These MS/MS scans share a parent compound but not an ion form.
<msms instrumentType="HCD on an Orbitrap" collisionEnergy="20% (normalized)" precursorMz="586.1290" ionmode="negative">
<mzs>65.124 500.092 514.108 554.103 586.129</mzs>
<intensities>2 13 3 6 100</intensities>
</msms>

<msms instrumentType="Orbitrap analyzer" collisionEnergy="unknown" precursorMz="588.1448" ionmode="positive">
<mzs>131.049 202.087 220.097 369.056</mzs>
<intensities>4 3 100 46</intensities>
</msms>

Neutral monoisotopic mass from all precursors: 587.1363 from 586.1290 as [M-H]-; 587.1375 from 588.1448 as [M+H]+.
formula: C32H27Cl2N3O4
fragments: from the [M-H]- precursor, 554.103 C31H22Cl2N3O3-, 500.092 C28H20Cl2N3O2-
smiles: COc1ccc2cc(-c3cc(-c4cc(Cl)cc(Cl)c4)nn3C(C)c3ccc(C(=O)NCCC(=O)O)cc3)ccc2c1
